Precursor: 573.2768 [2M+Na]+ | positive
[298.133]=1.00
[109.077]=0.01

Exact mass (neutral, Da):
275.1434
What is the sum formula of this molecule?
C15H18FN3O
Precursor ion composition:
C30H36F2N6NaO2+
Structural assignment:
N#Cc1c(F)cccc1N1CCCC(CC(N)=O)CC1
Which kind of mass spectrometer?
Bruker timsTOF Pro 2
Energy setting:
60 eV
CCS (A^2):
229.2
